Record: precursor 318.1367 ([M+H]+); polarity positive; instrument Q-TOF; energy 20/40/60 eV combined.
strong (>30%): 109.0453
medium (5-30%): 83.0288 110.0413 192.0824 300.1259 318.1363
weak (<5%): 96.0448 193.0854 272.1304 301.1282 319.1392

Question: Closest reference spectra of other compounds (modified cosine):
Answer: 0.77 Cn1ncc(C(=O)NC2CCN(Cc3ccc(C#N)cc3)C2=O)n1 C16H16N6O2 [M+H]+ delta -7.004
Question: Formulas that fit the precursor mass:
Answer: C16H20N3O2P (+0.3 ppm), C15H16FN5O2 (+2.0 ppm), C12H20ClF4N3 (+3.9 ppm), C10H16F5N5O (+6.1 ppm), C10H19N7O3S (+7.6 ppm); 43 CHNOPSFCl formulas within 10 ppm
Question: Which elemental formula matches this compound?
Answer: C15H16FN5O2
Question: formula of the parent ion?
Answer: C15H17FN5O2+
Question: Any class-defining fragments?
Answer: 109.0453 = fluorobenzyl
Question: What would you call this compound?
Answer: N-{1-[(4-fluorophenyl)methyl]-2-oxopyrrolidin-3-yl}-2-methyl-2H-1,2,3-triazole-4-carboxamide
Question: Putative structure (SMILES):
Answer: Cn1ncc(C(=O)NC2CCN(Cc3ccc(F)cc3)C2=O)n1
